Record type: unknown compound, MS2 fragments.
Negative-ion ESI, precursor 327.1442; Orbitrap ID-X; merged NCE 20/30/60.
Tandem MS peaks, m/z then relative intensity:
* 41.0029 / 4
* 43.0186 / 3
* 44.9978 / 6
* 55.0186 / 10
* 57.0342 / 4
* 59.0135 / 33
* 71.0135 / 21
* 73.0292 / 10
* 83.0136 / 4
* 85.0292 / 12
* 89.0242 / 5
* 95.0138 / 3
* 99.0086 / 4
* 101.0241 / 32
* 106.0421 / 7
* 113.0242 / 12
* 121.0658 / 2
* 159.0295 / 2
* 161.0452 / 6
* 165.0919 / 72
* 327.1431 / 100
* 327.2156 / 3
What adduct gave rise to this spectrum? [M-H]-
Interpreted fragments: 165.0919 C10H13O2-; 113.0242 C5H5O3-; 101.0241 C4H5O3-; 85.0292 C4H5O2-; 73.0292 C3H5O2-; 71.0135 C3H3O2-; 59.0135 C2H3O2-; 55.0186 C3H3O-
Chemical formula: C16H24O7
Likely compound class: Organic oxygen compounds > Organooxygen compounds > Carbohydrates and carbohydrate conjugates
Predicted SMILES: CC(O)CCc1ccc(OC2OC(CO)C(O)C(O)C2O)cc1
